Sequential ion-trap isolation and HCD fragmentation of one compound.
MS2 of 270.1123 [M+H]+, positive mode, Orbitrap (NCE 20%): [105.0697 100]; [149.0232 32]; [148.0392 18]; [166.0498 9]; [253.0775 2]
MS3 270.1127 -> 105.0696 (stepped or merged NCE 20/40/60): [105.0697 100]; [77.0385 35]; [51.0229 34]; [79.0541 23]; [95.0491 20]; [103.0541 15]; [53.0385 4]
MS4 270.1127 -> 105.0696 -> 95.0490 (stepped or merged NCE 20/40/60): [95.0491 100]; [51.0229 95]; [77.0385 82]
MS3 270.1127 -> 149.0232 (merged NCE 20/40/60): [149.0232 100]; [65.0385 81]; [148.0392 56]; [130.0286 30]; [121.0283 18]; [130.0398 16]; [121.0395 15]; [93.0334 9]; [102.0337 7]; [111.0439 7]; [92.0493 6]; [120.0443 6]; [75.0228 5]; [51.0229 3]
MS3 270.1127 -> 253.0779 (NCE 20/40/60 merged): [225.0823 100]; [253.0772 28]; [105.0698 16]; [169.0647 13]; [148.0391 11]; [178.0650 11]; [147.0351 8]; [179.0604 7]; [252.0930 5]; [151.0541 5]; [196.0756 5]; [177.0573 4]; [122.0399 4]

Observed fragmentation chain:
C16H16NO3+ -(C8H7NO3)-> C8H9+
C16H16NO3+ -(C8H11N)-> C8H5O3+
formula: C16H15NO3
smiles: CC(NC(=O)c1ccccc1C(=O)O)c1ccccc1
